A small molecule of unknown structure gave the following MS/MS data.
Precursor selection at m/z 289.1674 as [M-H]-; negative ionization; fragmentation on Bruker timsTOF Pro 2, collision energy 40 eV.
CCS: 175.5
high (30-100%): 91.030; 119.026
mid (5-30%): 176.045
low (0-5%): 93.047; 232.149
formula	C15H22N4O2
smiles	CNC(=O)c1cccc(NC(=O)N2CCCCCCC2)n1
